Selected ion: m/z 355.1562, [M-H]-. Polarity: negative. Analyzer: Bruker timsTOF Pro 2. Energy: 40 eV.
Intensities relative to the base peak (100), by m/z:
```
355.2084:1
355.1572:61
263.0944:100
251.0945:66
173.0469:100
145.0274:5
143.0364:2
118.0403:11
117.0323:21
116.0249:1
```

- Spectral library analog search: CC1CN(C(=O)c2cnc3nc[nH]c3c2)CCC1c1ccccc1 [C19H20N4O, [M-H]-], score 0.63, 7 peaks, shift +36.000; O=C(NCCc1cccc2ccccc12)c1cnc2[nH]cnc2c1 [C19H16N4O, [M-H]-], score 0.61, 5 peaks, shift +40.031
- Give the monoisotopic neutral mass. 356.1637
- Possible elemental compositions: C22H20N4O (-0.7 ppm), C12H26F2N6S2 (+1.8 ppm), C13H29ClN4O3S (-4.0 ppm), C13H27Cl2FN6 (-6.6 ppm); 62 CHNOPSFCl formulas within 10 ppm
- Proposed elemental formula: C22H20N4O
- Assign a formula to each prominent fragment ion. 263.0944 C15H11N4O-; 251.0945 C14H11N4O-; 173.0469 C8H5N4O-; 145.0274 C7H3N3O-; 118.0403 C6H4N3-
- Functional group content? amide; benzene ring; pyridine; imidazole
- Write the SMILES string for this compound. O=C(c1cnc2[nH]cnc2c1)N(CCc1ccccc1)Cc1ccccc1
